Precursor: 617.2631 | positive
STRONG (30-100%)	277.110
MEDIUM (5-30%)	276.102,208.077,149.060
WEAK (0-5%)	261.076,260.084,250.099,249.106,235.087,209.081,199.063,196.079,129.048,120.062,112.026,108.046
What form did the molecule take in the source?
[2M+H]+
Molecular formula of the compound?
C17H16N4O2
Annotated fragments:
277.110 C16H13N4O+; 208.077 C14H10NO+; 149.060 C9H9O2+
What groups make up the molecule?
amide, methoxy, benzene ring
Suggested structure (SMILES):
[nH]1cnnc1-c1cccc(NC(=O)c2cccc(COC)c2)c1
Which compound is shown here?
3-(methoxymethyl)-N-[3-(4H-1,2,4-triazol-3-yl)phenyl]benzamide
Instrument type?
Bruker timsTOF Pro 2
Collision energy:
60 eV
Collision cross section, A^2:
241.2
